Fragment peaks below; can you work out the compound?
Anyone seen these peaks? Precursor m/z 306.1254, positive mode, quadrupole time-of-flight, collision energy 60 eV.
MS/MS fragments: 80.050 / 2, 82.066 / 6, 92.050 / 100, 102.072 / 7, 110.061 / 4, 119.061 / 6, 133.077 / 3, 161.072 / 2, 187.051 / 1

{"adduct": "[M+H]+", "formula": "C15H16FN3O3", "smiles": "n12ccc(C)cc1ncc(C(=O)N1CC(F)CC1CO)c2=O"}
